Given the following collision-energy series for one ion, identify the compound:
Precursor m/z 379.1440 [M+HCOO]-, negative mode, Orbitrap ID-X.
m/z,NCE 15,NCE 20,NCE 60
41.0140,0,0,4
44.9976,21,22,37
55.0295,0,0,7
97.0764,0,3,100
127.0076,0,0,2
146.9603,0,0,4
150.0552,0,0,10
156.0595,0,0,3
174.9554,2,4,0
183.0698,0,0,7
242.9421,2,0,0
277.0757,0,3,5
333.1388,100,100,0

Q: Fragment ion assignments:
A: 333.1388 C16H21N4O2S-
Q: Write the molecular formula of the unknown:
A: C16H22N4O2S
Q: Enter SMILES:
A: CCCCn1c(CNC(=O)c2ccc(OC)cc2)nnc1SC
